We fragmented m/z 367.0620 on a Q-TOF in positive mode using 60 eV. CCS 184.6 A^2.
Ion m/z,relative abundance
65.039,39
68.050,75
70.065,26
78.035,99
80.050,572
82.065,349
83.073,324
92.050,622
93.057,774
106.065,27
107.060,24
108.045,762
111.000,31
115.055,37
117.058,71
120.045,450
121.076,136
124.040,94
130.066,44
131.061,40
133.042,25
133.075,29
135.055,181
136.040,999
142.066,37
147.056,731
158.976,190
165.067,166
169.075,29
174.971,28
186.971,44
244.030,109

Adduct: [M+H]+
Formula: C17H16Cl2N2O3
Smiles: O=C(O)c1cccnc1CN1CCC(Oc2ccc(Cl)c(Cl)c2)C1
